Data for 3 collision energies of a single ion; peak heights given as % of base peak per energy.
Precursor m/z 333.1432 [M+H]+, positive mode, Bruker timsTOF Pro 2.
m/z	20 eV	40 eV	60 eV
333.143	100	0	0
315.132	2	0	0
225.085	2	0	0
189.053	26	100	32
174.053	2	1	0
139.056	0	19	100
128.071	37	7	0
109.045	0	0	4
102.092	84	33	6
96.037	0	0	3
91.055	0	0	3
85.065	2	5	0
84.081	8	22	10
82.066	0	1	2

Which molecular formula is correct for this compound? C15H19F3N2O3. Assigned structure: COc1ccc(C(NC(=O)N2CCCC2CO)C(F)(F)F)cc1. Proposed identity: (2S)-2-(hydroxymethyl)-N-[2,2,2-trifluoro-1-(4-methoxyphenyl)ethyl]pyrrolidine-1-carboxamide.
